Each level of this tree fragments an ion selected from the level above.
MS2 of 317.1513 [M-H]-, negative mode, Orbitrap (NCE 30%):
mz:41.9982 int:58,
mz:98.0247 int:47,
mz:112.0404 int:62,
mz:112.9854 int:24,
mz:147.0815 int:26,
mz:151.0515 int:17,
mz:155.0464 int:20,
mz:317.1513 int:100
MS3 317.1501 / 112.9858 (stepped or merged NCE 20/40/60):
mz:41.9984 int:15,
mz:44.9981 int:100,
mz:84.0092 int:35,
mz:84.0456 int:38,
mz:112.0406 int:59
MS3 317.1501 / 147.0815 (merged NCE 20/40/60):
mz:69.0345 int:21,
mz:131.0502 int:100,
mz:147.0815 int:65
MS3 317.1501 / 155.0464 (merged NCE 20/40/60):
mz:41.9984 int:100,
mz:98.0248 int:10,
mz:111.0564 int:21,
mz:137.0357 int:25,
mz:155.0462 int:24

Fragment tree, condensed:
C17H21N2O4-, minus C7H10N2O3 gives C10H11O-
C17H21N2O4-, minus C11H14O gives C6H7N2O3-
1. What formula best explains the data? C17H22N2O4
2. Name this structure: 2-(2,5-dioxopyrrolidin-1-yl)-N-(2-hydroxy-2-methyl-4-phenylbutyl)acetamide
3. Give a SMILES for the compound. CC(O)(CCc1ccccc1)CNC(=O)CN1C(=O)CCC1=O
